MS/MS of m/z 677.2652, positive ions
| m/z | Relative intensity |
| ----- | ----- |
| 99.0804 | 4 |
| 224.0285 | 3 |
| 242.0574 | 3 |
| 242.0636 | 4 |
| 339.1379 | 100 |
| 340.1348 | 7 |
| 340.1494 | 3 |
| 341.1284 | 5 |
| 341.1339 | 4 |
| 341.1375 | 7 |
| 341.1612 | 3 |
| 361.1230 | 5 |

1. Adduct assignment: [2M+H]+
2. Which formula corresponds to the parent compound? C16H22N2O4S
3. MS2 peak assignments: 99.0804 C6H11O+
4. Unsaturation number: 7
5. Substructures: amide; aniline nitrogen; sulfonamide; benzene ring
6. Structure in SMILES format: CC(NC(=O)c1cccc(N2CCCS2(=O)=O)c1)C1CCCO1
7. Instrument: Bruker timsTOF Pro 2
8. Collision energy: 40 eV
9. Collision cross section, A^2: 249.1
